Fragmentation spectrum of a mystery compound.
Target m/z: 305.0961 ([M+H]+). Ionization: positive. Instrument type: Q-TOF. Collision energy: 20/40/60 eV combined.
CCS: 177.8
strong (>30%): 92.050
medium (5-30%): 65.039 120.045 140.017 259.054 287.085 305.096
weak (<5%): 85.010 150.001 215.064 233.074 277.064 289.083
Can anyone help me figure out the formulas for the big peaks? 287.085 C15H15N2O2S+; 259.054 C13H11N2O2S+; 140.017 C6H6NOS+; 120.045 C7H6NO+; 92.050 C6H6N+. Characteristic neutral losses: H2O (water) to 287.085, C2H6O (ethanol) to 259.054. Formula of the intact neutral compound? C15H16N2O3S. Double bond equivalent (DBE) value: 9. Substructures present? ester, amide, pyridine, thiophene. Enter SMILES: c1ccc(C)nc1C(=O)Nc1cc(C)c(C(=O)OCC)s1. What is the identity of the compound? ethyl 3-methyl-5-(6-methylpyridine-2-amido)thiophene-2-carboxylate.
